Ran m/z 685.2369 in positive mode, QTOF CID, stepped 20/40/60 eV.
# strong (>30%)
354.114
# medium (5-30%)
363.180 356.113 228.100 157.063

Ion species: [2M+Na]+
Mass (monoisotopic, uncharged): 331.1242
Which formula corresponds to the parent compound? C18H21NO3S
Report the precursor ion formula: C36H42N2NaO6S2+
2D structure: Cc1cccc(OC(C)C(=O)NCCS(=O)c2ccccc2)c1
